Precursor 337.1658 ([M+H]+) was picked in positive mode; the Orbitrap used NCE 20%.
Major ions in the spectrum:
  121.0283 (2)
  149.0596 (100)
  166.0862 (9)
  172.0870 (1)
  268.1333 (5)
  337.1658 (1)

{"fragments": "268.1333 C17H18NO2+; 166.0862 C9H12NO2+; 149.0596 C9H9O2+", "formula": "C19H20N4O2", "rdbe": "12", "smiles": "CCOc1ccc(C(=O)NC(Cn2nccn2)c2ccccc2)cc1"}
